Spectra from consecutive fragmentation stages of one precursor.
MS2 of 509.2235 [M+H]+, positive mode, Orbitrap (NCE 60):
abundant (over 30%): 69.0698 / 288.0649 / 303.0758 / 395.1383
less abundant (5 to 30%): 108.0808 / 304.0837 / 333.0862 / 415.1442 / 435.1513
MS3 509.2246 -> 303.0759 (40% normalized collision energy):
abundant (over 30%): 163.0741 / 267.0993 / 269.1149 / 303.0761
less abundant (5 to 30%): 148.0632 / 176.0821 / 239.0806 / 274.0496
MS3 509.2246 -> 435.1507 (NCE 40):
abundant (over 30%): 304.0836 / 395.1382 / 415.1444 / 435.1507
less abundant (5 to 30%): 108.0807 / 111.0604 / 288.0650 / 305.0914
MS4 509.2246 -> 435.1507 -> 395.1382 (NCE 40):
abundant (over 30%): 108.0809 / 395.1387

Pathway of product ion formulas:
C24H32ClF2N6O2+ -(C11H20F2O)-> C13H12ClN6O+
C24H32ClF2N6O2+ -(C4H10O)-> C20H22ClF2N6O+ -(F2H2)-> C20H20ClN6O+
Determine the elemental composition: C24H31ClF2N6O2
What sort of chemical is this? Benzimidazoles
Annotated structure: CC1CN(c2ncc(Cl)c(Nc3ccc4c(c3)n(CCC(C)(C)O)c(=O)n4C)n2)CC(C)C1(F)F
